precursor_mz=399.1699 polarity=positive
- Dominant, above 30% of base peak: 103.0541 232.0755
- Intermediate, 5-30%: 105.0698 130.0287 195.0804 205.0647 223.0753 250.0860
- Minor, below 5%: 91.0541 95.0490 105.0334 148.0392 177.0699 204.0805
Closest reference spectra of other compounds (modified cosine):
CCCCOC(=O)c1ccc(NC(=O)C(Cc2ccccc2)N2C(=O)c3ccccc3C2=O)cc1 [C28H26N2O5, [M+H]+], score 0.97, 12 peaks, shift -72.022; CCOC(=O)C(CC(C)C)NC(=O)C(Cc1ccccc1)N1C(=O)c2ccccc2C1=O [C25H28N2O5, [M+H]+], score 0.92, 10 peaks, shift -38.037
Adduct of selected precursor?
[M+H]+
Neutral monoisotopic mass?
398.1630
Top-ranked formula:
C25H22N2O3
Determine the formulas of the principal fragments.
250.0860 C16H12NO2+; 232.0755 C16H10NO+; 205.0647 C15H9O+; 204.0805 C15H10N+; 130.0287 C8H4NO+; 105.0698 C8H9+; 103.0541 C8H7+
Structural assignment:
O=C(NCCc1ccccc1)C(Cc1ccccc1)N1C(=O)c2ccccc2C1=O
Instrument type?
Orbitrap ID-X
Which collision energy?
NCE 60
